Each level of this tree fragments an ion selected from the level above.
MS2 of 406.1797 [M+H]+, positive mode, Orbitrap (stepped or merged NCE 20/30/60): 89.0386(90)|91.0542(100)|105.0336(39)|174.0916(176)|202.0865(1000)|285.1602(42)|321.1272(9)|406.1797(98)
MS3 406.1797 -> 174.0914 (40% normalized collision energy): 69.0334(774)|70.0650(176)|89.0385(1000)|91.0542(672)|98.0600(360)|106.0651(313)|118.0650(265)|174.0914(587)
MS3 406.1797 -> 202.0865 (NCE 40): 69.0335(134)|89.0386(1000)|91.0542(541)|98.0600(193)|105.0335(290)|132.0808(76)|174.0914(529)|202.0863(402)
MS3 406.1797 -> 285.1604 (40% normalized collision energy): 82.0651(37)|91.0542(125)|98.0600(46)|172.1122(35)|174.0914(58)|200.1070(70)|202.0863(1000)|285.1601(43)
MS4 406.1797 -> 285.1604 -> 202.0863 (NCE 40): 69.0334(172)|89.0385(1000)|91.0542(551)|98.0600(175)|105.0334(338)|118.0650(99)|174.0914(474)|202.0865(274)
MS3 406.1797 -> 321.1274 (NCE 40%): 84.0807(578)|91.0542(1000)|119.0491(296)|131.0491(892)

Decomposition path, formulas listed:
C20H28N3O4S+ -(C9H16N2O3S)-> C11H12NO+
C20H28N3O4S+ -(C8H16N2O2S)-> C12H12NO2+
C20H28N3O4S+ -(C3H7NO2S)-> C17H21N2O2+ -(C5H9N)-> C12H12NO2+
C20H28N3O4S+ -(C4H7NO)-> C16H21N2O3S+
{"formula": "C20H27N3O4S", "smiles": "O=C1CCCN1Cc1ccc(C(=O)N2CCCC(N3CCCS3(=O)=O)C2)cc1"}
